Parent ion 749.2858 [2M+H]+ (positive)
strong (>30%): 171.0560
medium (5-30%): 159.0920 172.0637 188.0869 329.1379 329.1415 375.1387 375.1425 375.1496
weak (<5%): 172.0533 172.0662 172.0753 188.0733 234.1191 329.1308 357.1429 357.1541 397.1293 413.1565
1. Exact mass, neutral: 374.1379
2. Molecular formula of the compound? C21H18N4O3
3. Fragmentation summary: 329.1415 C20H17N4O+; 171.0560 C10H7N2O+; 159.0920 C10H11N2+
4. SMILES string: O=C(NC(Cc1c[nH]c2ccccc12)C(=O)O)c1ccc(-n2cccn2)cc1
5. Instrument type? Bruker timsTOF Pro 2
6. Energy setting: 40 eV
7. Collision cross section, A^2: 270.0
